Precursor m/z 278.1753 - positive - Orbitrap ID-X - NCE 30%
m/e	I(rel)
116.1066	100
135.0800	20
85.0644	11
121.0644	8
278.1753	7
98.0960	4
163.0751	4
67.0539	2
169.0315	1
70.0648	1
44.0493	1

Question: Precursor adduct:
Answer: [M+H]+
Question: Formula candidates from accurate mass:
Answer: C16H23NO3 (+0.8 ppm), C14H25F2NS (+1.6 ppm), C9H23N7OS (-1.6 ppm), C11H24ClN5O (+3.9 ppm), C10H24N5O2P (+4.6 ppm); 6 CHNOPSFCl formulas within 5 ppm
Question: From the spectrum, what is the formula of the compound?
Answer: C16H23NO3
Question: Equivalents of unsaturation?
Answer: 6
Question: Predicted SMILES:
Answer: C1CCC(CN(C)C(=O)CCc2cccc(OC)c2)O1
